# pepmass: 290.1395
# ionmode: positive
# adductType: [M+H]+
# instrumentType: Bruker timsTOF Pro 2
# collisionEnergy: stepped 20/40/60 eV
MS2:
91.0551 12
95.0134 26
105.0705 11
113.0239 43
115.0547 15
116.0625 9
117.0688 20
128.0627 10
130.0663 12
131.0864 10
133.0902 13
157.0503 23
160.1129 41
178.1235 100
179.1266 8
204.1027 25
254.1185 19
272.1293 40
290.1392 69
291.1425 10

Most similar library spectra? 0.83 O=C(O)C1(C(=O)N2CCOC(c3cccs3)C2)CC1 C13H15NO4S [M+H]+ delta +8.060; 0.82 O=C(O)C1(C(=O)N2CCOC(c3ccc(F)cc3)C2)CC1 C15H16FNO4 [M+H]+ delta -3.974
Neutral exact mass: 289.1314
So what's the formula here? C16H19NO4
Precursor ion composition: C16H20NO4+
Propose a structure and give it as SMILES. Cc1ccccc1C1CN(C(=O)C2(C(=O)O)CC2)CCO1
